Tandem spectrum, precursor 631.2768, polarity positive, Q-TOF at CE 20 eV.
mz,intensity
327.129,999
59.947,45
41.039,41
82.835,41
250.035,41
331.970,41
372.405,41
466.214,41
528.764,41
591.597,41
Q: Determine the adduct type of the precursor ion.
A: [2M+Na]+
Q: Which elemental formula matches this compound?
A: C16H20N2O4
Q: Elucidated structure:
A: CC1CCC(O)(CNC(=O)c2cccc3oc(=O)[nH]c23)CC1
Q: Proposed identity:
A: N-[(1-hydroxy-4-methylcyclohexyl)methyl]-2-oxo-2,3-dihydro-1,3-benzoxazole-4-carboxamide
